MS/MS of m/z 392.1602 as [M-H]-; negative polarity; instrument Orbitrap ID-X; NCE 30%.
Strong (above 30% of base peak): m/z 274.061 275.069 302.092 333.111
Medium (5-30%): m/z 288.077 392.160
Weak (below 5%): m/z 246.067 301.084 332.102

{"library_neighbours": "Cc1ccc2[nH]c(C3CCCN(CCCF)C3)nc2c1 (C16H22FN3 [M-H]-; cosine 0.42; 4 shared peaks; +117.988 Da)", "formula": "C22H23N3O4", "class": "Organoheterocyclic compounds > Diazanaphthalenes > Benzodiazines", "groups": "methoxy; aniline nitrogen; benzene ring; pyrimidine; alkyne", "smiles": "C#Cc1cccc(Nc2ncnc3cc(OCCOC)c(OCCOC)cc23)c1", "name": "Erlotinib"}
